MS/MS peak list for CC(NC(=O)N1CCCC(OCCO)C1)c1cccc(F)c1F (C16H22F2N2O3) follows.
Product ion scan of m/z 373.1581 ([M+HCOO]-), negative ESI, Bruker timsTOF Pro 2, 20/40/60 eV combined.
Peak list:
#	mz	Rel. Int.	Annotation
1	327.1539	100	C16H21F2N2O3-
2	265.1166	23	C14H15F2N2O-
3	162.0369	21
4	307.1458	15	C16H20FN2O3-
5	113.0202	9
6	182.0430	7	C9H6F2NO-
7	245.1118	3	C11H15F2N2O2-
CCS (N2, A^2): 184.7
